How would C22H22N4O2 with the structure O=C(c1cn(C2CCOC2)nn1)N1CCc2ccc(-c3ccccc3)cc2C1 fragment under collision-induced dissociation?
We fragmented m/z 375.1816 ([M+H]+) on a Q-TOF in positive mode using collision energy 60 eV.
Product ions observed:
# large (above 30% of base peak)
208.112 [C15H14N+]	193.090 [C14H11N+]	178.078 [C14H10+]	166.078 [C13H10+]	165.070 [C13H9+]	191.085 [C15H11+]	206.097 [C15H12N+]	94.065	181.101 [C14H13+]	203.078
# medium (5-30%)
217.092	218.098 [C16H12N+]
